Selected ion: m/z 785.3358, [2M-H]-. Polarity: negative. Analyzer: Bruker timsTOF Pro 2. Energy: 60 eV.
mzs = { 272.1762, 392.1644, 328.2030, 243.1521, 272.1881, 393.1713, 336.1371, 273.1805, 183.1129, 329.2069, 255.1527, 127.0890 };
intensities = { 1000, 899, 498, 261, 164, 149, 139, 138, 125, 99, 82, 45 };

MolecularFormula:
C19H27N3O4S
Fragment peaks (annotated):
183.1129 C9H15N2O2-, 127.0890 C6H11N2O-
Please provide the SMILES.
CCC(=O)N1CCCC(C(=O)N2CCc3c(cccc3S(=O)(=O)NC)C2)C1
